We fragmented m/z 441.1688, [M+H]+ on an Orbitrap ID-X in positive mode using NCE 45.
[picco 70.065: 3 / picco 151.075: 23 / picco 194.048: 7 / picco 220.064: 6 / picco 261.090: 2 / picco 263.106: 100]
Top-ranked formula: C23H25ClN4O3
Assign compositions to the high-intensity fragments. 263.106 C13H16ClN4+, 220.064 C11H11ClN3+, 194.048 C9H9ClN3+, 151.075 C9H11O2+
Identify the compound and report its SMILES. COc1ccc(CC(=O)N2CCN(c3nccn3-c3cccc(Cl)c3)CC2)cc1OC
